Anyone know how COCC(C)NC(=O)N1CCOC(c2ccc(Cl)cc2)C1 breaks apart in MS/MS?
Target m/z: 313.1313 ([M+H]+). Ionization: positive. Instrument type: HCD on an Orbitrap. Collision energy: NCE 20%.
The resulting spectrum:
198.0680:999 313.1315:279 281.1053:273 224.0474:170 72.0443:38 90.0912:27 58.0650:23 70.0287:21
